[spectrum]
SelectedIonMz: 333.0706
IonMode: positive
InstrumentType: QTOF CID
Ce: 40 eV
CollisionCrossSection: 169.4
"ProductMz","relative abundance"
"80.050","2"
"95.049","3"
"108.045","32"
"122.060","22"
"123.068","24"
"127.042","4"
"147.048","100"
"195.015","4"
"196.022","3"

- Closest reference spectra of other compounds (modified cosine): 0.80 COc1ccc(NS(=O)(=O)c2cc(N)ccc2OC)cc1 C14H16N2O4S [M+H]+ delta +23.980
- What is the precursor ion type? [M+H]+
- Best-fit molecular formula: C16H13FN2O3S
- Structure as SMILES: COc1ccc(NS(=O)(=O)c2ccc(F)c3ncccc23)cc1
